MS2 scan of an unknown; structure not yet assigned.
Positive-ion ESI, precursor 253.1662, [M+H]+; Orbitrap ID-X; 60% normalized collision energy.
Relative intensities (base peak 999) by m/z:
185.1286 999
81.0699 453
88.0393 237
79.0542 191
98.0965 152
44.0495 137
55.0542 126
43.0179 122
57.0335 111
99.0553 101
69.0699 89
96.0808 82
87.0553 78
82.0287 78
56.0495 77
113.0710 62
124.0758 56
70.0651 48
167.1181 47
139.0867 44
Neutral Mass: 252.1586
Precursor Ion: C12H21N4O2+
Fragments: 185.1286 C9H17N2O2+; 98.0965 C6H12N+; 81.0699 C6H9+; 79.0542 C6H7+; 44.0495 C2H6N+
Formula: C12H20N4O2
Rdbe: 5
Groups: alcohol; urea; piperidine; imidazole
Smiles: O=C(NCCn1ccnc1)N1CCCC(CO)C1
